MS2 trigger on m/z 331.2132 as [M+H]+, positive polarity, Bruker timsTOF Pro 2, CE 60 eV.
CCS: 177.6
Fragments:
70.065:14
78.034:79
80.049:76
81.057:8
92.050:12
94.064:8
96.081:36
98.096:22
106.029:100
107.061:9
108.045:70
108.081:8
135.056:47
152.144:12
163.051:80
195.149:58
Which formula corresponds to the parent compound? C18H26N4O2
Tentative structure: CNC(=O)c1ccc(C(=O)N2CCC(C3CCN(C)CC3)C2)cn1
